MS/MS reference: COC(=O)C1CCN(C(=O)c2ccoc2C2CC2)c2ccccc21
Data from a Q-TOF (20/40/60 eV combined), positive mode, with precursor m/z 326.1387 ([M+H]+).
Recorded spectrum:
77.0397|0.36 (C6H5+); 79.0553|0.26 (C6H7+); 107.0499|0.69 (C7H7O+); 135.0449|1.00 (C8H7O2+)
CCS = 171.6
